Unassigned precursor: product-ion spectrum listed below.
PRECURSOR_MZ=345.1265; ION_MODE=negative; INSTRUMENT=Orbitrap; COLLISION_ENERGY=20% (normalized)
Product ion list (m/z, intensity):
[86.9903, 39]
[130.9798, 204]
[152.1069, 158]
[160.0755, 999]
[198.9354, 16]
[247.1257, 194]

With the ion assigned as [M-H]-, the free molecule has mass 345.1265 + 1.0073 = 346.1338.
Searched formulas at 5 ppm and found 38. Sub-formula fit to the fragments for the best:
C11H19FN8O2S +0.6 ppm, 86%
C12H23N6O2PS -0.9 ppm, 86%
C16H21F3N2OS +3.2 ppm, 86%
C18H22N2O3S -3.9 ppm, 99%
C9H24FN6O3PS -4.2 ppm, 99%
Parsimony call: C18H22N2O3S (-3.9 ppm, RDBE 9) beats C9H24FN6O3PS, which covers the fragments equally but needs more heteroatom kinds.
Explaining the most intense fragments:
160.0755 C10H10NO-, loss of C8H11NO2S
152.1069 C9H14NO-, loss of C9H7NO2S
130.9798 C4H3O3S-, loss of C14H18N2
86.9903 C3H3OS-, loss of C15H18N2O2
Fragment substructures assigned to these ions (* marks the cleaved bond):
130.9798 *SC(CC(=O)O)C(*)=O
ID: Cc1ccc(N=C2SC(CC(=O)O)C(=O)N2C2CCCCC2)cc1  FORMULA: C18H22N2O3S
